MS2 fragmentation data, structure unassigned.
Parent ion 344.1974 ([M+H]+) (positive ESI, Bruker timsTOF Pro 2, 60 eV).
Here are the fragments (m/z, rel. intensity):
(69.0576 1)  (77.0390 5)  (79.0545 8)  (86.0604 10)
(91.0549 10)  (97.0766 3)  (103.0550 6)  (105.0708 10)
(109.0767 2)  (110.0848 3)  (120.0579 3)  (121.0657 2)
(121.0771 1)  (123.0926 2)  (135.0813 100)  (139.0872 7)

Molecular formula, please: C19H25N3O3
Enter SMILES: C1(c2c(C)n[nH]c2C)COCCN1C(=O)Cc1ccc(OC)cc1C
